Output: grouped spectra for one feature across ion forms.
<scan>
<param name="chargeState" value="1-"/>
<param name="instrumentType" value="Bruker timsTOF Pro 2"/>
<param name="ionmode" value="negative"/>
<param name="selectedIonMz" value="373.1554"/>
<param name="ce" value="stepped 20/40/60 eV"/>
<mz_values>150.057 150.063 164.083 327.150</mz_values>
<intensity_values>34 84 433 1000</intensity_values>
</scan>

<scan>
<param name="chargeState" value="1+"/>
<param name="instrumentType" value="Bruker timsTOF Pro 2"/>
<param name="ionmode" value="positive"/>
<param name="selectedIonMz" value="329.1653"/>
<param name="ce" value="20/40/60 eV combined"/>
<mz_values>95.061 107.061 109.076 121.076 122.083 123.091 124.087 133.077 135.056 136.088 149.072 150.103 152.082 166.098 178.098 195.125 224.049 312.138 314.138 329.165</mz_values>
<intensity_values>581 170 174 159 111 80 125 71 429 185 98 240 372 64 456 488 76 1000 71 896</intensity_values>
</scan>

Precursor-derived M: 328.1572 from 373.1554 as [M+HCOO]-, 328.1580 from 329.1653 as [M+H]+.
1. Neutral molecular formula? C14H24N4O3S
2. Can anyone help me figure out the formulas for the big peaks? from the [M+HCOO]- precursor, 327.150 C14H23N4O3S-; 164.083 C8H10N3O-
3. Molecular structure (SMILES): Cn1cc(C2CN(S(=O)(=O)CC(C)(C)C)CC2C(N)=O)cn1
4. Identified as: (3R,4S)-1-(2,2-dimethylpropanesulfonyl)-4-(1-methyl-1H-pyrazol-4-yl)pyrrolidine-3-carboxamide
